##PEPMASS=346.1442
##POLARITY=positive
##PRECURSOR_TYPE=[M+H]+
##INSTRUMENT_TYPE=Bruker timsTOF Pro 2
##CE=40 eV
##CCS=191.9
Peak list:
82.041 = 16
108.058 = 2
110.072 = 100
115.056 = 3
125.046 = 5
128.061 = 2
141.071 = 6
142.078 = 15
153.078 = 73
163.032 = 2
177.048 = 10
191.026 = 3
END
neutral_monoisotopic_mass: 345.1356
Propose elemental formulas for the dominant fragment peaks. 177.048 C11H10Cl+, 153.078 C6H9N4O+, 142.078 C11H10+, 110.072 C5H8N3+, 82.041 C3H4N3+
Assign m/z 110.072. C5H8N3+
What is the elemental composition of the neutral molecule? C17H20ClN5O
Which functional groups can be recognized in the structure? urea, benzene ring, aryl chloride
What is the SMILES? CCn1ncnc1CNC(=O)N1CC=C(c2cccc(Cl)c2)CC1
Name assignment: 4-(3-chlorophenyl)-N-[(1-ethyl-1H-1,2,4-triazol-5-yl)methyl]-1,2,3,6-tetrahydropyridine-1-carboxamide
